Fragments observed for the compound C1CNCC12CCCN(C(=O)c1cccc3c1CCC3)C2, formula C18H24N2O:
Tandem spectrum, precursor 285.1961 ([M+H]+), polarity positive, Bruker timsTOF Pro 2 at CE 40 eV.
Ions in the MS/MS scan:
LARGE (over 30%): [145.0654 [C10H9O+]]
MEDIUM (5 to 30%): [96.0809 [C6H10N+], 108.0810 [C7H10N+], 115.0546 [C9H7+], 117.0702 [C9H9+], 139.1237 [C8H15N2+], 285.1961 [C18H25N2O+]]
CCS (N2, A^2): 170.8
